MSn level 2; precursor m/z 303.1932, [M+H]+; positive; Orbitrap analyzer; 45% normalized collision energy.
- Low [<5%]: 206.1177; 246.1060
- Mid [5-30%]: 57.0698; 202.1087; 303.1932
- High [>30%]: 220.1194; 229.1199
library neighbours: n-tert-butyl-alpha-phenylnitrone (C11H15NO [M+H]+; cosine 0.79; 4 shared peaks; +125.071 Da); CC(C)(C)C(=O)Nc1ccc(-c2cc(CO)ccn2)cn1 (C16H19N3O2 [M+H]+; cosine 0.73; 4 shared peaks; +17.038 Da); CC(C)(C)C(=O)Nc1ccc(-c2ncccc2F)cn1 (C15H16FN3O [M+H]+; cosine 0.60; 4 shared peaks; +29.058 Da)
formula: C15H22N6O
smiles: CC(C)CNC(=O)c1nc(N2CCCC2)c2cnn(C)c2n1
